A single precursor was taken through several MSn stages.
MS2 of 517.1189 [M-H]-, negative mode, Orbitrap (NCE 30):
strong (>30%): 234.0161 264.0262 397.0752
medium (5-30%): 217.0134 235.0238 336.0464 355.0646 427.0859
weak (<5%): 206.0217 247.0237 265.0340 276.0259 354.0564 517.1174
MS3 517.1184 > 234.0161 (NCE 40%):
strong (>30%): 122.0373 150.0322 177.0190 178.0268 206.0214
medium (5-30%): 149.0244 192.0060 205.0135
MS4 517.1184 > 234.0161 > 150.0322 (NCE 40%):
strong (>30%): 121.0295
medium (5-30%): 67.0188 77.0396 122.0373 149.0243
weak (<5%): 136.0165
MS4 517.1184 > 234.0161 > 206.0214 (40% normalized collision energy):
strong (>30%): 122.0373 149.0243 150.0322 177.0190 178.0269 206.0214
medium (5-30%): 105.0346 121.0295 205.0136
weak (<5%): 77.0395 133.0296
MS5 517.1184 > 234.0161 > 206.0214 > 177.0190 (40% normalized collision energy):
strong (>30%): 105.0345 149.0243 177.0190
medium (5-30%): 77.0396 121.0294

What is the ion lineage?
C21H25O15- -(C10H19O9)-> C11H6O6- -(C3O3)-> C8H6O3-
C21H25O15- -(C10H19O9)-> C11H6O6- -(CO)-> C10H6O5- -(CHO)-> C9H5O4-
{"formula": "C21H26O15", "smiles": "c12oc(=O)ccc1c(O)c(C1OC(CO)C(O)C(O)C1O)c(O)c2OC1OC(CO)C(O)C(O)C1O"}
